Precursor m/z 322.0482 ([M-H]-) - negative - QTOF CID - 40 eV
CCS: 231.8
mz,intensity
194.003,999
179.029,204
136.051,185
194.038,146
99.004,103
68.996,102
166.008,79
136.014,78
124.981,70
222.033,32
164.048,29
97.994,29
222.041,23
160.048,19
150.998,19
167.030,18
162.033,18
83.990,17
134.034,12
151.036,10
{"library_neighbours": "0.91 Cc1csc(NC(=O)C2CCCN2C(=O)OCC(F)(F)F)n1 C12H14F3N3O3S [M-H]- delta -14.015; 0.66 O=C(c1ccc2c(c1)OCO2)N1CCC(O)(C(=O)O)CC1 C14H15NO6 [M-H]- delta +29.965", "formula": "C11H12F3N3O3S", "fragments": "222.033 C9H8N3O2S-, 194.003 C7H4N3O2S-, 166.008 C6H4N3OS-, 124.981 C4HN2OS-, 68.996 CF3-", "smiles": "C(=O)(Nc1nccs1)C1CCCN1C(=O)OCC(F)(F)F"}
